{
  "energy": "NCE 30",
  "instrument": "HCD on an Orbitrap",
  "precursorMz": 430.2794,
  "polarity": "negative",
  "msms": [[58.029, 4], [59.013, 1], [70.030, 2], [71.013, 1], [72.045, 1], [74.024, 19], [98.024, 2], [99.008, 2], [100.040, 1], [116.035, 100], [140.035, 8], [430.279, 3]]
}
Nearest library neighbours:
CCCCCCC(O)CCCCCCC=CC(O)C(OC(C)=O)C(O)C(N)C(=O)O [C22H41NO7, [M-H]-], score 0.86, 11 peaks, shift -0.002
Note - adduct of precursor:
[M-H]-
Which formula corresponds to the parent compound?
C22H41NO7
Top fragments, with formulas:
140.035 C6H6NO3-, 116.035 C4H6NO3-, 74.024 C2H4NO2-
Which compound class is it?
Lipids and lipid-like molecules > Sphingolipids > Ceramides
Identify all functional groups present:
carboxylic acid, amide, alcohol
Deduced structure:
CCCCCCC(O)CCCCCCC=CC(O)C(O)C(O)C(NC(C)=O)C(=O)O
Q: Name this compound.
Sphingofungin D
The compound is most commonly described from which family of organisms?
Trichocomaceae
